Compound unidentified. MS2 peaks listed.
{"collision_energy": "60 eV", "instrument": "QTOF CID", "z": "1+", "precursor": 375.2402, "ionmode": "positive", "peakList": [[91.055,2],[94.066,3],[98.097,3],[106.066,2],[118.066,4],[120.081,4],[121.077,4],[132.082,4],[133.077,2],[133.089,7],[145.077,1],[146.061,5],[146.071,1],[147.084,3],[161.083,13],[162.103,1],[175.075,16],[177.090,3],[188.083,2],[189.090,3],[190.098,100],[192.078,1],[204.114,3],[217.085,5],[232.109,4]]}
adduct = [M+H]+
formula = C20H30N4O3
smiles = CCOCC1CCCN(C(=O)CCc2c(C)nc3c(c2C)c(=O)[nH]n3C)C1
